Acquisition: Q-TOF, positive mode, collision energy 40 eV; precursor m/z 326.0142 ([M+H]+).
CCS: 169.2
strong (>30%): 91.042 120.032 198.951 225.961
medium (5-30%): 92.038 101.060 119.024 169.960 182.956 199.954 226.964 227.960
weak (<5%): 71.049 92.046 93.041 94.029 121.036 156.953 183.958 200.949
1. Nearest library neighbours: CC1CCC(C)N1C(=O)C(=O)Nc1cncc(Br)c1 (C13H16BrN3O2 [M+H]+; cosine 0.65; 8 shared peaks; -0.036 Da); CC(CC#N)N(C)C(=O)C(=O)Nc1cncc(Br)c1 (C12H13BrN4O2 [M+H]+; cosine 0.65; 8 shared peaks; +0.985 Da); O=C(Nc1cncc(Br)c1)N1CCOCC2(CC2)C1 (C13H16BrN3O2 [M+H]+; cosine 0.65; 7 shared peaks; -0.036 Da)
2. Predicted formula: C12H12BrN3O3
3. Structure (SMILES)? COC1(c2nnc(-c3ccncc3Br)o2)CCOC1
